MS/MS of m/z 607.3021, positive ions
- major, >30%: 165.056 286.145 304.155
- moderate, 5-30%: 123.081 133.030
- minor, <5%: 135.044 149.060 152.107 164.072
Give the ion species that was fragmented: [2M+H]+. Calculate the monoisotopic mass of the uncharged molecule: 303.1471. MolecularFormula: C17H21NO4. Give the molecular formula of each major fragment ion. 304.155 C17H22NO4+; 286.145 C17H20NO3+; 165.056 C9H9O3+. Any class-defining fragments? 135.044 = methylenedioxybenzyl or methoxybenzoyl. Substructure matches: carboxylic acid, amide, methoxy, benzene ring. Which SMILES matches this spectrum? COc1ccc(CNC(=O)C2C3CCCCC32)cc1C(=O)O. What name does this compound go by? 5-[({bicyclo[4.1.0]heptan-7-yl}formamido)methyl]-2-methoxybenzoic acid. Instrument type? Bruker timsTOF Pro 2. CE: stepped 20/40/60 eV. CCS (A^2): 239.5.
